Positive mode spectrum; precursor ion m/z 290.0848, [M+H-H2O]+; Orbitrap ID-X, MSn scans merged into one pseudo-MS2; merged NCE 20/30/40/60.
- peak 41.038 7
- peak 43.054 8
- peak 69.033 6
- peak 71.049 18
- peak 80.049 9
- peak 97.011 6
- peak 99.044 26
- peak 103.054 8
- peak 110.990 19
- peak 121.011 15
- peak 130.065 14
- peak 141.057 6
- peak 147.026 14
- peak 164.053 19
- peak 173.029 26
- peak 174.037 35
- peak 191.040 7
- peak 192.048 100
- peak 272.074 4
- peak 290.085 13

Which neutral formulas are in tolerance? C15H17NO4S (+0.8 ppm), C13H19F2NOS2 (+1.5 ppm), C8H14F5N5S (-3.0 ppm), C12H15F2NO6 (+4.4 ppm); 23 CHNOPSFCl formulas within 5 ppm. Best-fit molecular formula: C15H17NO4S. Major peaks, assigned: 192.048 C10H10NOS+; 174.037 C10H8NS+; 173.029 C10H7NS+; 164.053 C9H10NS+; 99.044 C5H7O2+. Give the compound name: N-{2-hydroxy-2-[5-(thiophen-2-yl)furan-2-yl]ethyl}oxolane-3-carboxamide. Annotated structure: O=C(NCC(O)c1ccc(-c2cccs2)o1)C1CCOC1.
